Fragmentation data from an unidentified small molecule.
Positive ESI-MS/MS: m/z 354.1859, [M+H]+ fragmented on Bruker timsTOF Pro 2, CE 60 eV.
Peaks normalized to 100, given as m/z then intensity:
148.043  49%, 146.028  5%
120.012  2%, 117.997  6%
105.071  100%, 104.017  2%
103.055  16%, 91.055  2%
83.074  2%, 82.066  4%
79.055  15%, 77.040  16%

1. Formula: C17H27N3O3S
2. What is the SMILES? CCN(C)Cc1cccc(CNC(=O)CN2CCS(=O)(=O)CC2)c1
